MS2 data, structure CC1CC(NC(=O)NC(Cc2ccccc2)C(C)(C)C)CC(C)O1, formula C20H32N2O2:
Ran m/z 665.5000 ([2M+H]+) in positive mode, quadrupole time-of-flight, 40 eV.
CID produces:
**intense, > 30 %** 333.254 [C20H33N2O2+]; 130.123 [C7H16NO+]
**moderate, 5–30 %** 221.165 [C13H21N2O+]; 113.096 [C7H13O+]
**faint, ≤ 5 %** 69.070 [C5H9+]
Ion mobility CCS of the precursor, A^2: 268.4
